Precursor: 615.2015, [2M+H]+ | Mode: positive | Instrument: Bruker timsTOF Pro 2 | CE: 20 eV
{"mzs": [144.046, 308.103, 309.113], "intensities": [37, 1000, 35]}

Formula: C17H13N3O3
Fragments: 308.103 C17H14N3O3+; 144.046 C9H6NO+
Smiles: Cn1c(=O)oc2cc(NC(=O)c3ccc4cc[nH]c4c3)ccc21
